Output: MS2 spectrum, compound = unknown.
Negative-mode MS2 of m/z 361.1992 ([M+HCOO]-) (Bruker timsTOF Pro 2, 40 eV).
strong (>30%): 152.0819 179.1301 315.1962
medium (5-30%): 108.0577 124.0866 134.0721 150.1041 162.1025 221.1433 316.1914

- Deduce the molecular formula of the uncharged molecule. C16H24N6O
- Structure, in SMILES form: CC(C)c1nnc2n1CC(NC(=O)CCc1cnn(C)c1)CC2
